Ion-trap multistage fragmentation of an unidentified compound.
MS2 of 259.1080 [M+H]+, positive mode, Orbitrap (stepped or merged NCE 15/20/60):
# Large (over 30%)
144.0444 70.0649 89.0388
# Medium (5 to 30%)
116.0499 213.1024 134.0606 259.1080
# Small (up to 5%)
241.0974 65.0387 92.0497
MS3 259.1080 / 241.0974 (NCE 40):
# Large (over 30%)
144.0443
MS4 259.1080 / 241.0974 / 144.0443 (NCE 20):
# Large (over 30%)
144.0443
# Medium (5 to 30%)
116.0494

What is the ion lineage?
C14H15N2O3+, minus H2O gives C14H13N2O2+, minus C5H7NO gives C9H6NO+
formula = C14H14N2O3
smiles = O=C(NC1(C(=O)O)CCC1)c1cc2ccccc2[nH]1
